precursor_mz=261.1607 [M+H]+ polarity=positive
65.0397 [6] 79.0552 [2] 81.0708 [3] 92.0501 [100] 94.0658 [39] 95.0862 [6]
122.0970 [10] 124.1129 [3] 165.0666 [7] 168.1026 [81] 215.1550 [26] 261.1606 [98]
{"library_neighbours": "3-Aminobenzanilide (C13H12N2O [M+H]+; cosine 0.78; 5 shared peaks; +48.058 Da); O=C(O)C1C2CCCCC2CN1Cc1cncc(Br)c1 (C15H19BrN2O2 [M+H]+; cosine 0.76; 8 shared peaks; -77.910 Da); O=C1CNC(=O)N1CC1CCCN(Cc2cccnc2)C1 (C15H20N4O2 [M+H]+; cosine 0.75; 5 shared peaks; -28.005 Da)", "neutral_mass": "260.1525", "candidate_formulas": "C12H21FN2O3 (-0.8 ppm), C14H25ClO2 (-3.4 ppm), C15H20N2O2 (+3.6 ppm), C10H21ClN6 (+6.9 ppm); 9 CHNOPSFCl formulas within 10 ppm", "formula": "C15H20N2O2", "precursor_ion": "C15H21N2O2+", "fragments": "168.1026 C9H14NO2+, 94.0658 C6H8N+, 92.0501 C6H6N+", "smiles": "O=C(O)C1CC2CCCCC2N1Cc1cccnc1", "instrument": "Bruker timsTOF Pro 2", "collision_energy": "stepped 20/40/60 eV", "ccs": "158.1"}
